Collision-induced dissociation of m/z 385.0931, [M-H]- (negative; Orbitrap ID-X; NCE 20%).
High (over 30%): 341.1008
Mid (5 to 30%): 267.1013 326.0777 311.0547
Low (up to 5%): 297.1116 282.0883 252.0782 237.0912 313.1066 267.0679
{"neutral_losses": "CO2 (carbon dioxide) to 341.1008", "formula": "C20H18O8", "smiles": "COc1c(C2=CC(=O)CC(OC)C(=O)O2)cc(O)c(-c2ccc(O)cc2)c1O"}
